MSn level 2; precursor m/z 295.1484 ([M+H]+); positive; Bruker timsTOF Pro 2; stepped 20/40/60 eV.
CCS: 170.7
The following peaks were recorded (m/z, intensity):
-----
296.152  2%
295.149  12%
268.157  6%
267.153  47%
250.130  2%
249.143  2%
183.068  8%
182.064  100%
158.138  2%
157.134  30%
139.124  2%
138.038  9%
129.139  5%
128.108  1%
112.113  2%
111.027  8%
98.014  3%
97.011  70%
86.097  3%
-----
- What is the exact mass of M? 294.1402
- Which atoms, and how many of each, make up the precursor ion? C15H23N2O2S+
- What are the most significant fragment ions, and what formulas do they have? 267.153 C14H23N2OS+; 182.064 C9H12NOS+; 97.011 C5H5S+
- What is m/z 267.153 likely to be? C14H23N2OS+
- What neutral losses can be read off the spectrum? CO (carbon monoxide) to 267.153
- Peaks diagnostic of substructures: 86.097 = leucine/isoleucine immonium
- Provide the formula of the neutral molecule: C15H22N2O2S
- Equivalents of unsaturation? 6
- Identify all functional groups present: amide; lactam; piperazine; thiophene
- Enter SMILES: CC(C)CC1C(=O)NCCN1C(=O)CCc1ccsc1
